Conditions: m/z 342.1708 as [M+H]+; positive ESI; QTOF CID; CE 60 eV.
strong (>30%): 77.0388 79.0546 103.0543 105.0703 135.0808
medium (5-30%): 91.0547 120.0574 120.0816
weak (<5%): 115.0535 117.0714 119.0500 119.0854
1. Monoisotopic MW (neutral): 341.1627
2. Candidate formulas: C20H23NO4 (+2.4 ppm), C10H24FN7O3S (-3.0 ppm), C15H24ClN5O2 (+4.9 ppm), C16H25FN3O2P (-9.7 ppm); 40 CHNOPSFCl formulas within 10 ppm
3. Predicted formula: C20H23NO4
4. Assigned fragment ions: 135.0808 C9H11O+; 105.0703 C8H9+; 103.0543 C8H7+; 79.0546 C6H7+; 77.0388 C6H5+
5. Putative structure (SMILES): c1ccc(C(C)NC(=O)CC(C)(C(=O)O)c2ccccc2)c(OC)c1
